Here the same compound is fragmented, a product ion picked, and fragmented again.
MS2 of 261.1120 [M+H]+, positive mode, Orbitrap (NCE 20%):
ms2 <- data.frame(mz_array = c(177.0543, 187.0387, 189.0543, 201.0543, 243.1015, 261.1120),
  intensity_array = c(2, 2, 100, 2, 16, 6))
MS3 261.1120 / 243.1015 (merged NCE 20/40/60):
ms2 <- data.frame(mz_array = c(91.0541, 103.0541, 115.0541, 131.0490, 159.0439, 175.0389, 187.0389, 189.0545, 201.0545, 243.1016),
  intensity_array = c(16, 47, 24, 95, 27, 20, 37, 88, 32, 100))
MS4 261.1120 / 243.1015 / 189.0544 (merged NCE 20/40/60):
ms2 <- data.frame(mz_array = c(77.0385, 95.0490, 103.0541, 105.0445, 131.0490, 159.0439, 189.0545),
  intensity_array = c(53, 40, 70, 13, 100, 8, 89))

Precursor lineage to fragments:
C15H17O4+, minus H2O gives C15H15O3+, minus C4H6 gives C11H9O3+
So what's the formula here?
C15H16O4
Please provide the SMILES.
COc1ccc2ccc(=O)oc2c1CC1OC1(C)C
Name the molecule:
Meranzin
Reported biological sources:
Murraya gleniei, Murraya paniculata, Murraya exotica and 2 more
